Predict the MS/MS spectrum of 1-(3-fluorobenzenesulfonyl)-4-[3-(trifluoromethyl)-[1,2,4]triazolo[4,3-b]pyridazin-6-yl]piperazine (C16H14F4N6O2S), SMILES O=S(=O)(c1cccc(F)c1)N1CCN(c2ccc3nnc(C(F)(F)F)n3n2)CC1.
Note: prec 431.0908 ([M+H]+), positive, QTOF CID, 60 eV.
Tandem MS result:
|Peak m/z|I(rel)|annotation|
|-----|-----|-----|
|271.091|18|C10H10F3N6+|
|244.080|34||
|242.065|5|C9H7F3N5+|
|230.065|74|C8H7F3N5+|
|216.050|29|C7H5F3N5+|
|203.055|10||
|196.068|5||
|189.038|50|C6H4F3N4+|
|169.057|7||
|169.033|39||
|158.992|7|C6H4FO2S+|
|141.026|34||
|134.073|5||
|121.052|6||
|120.069|15||
|108.069|7||
|95.030|100||
|84.068|9|C4H8N2+|
|83.061|26|C4H7N2+|
|75.023|5|C6H3+|
Ion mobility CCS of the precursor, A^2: 188.4
